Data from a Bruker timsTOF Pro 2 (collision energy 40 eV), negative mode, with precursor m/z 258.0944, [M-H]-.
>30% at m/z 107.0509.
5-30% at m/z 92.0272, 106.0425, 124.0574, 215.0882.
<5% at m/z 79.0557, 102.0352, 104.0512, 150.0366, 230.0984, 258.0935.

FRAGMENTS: 124.0574 C7H7FN-, 106.0425 C7H6O-, 92.0272 C6H4O-
FORMULA: C15H14FNO2
SMILES: Cc1cc(O)cc(C(=O)Nc2ccc(C)c(F)c2)c1
